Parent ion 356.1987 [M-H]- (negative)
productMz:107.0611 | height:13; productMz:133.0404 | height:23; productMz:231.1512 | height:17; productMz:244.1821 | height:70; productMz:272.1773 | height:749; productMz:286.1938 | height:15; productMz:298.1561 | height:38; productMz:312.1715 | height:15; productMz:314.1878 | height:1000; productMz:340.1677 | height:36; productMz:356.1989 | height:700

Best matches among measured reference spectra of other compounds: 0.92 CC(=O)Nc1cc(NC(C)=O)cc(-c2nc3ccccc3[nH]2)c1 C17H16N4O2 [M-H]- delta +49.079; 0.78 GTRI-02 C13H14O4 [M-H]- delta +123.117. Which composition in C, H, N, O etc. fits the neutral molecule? C20H27N3O3. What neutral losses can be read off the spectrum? C2H2O (ketene) to 314.1878. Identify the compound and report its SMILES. CC(=O)Nc1cc(NC(C)=O)cc(C(=O)N2CCC3CCCCC3C2)c1. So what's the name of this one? N-[3-(decahydroisoquinoline-2-carbonyl)-5-acetamidophenyl]acetamide. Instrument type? Bruker timsTOF Pro 2. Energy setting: 40 eV. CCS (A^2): 194.4.
